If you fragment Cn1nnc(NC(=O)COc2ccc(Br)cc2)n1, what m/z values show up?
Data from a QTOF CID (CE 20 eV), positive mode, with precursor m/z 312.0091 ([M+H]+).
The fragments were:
- high (above 30% of base peak): 140.0572 [C4H6N5O+], 184.9602 [C7H6BrO+], 312.0089 [C10H11BrN5O2+]
- mid (5-30%): 100.0620 [C2H6N5+], 112.0624 [C3H6N5+], 286.0115, 293.9975 [C10H9BrN5O+]
- low (below 5%): 99.0539, 156.9657 [C6H6Br+], 215.0832, 265.9926, 284.0135 [C9H11BrN5O+]
